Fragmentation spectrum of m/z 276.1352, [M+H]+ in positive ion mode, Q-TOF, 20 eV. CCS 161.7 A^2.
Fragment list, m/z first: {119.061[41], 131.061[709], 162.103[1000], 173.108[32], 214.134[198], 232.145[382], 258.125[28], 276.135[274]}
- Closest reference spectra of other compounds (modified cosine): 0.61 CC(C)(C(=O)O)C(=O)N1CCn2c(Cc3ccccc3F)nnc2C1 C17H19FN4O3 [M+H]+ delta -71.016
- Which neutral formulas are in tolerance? C11H18FN3O4 (-0.8 ppm), C14H17N3O3 (+3.4 ppm), C12H14FN7 (-5.6 ppm), C14H17F4N (-6.5 ppm), C8H18N7O2P (+7.1 ppm); 18 CHNOPSFCl formulas within 10 ppm
- Elemental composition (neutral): C14H17N3O3
- What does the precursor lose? CO2 (carbon dioxide) to 232.145
- Substructures: carboxylic acid, amide, benzene ring, imidazole
- Known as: 2-{[(1H-1,3-benzodiazol-2-yl)methyl](methyl)carbamoyl}-2,2-dimethylacetic acid
- Structure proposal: N(C)(Cc1nc2ccccc2[nH]1)C(=O)C(C)(C)C(=O)O
